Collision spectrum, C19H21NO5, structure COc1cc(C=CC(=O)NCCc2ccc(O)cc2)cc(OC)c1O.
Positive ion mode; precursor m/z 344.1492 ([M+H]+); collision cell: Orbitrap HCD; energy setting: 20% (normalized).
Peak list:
Minor at m/z 121.0648 [C8H9O+].
Moderate at m/z 175.0391 [C10H7O3+]; 344.1490 [C19H22NO5+].
Major at m/z 207.0653 [C11H11O4+].
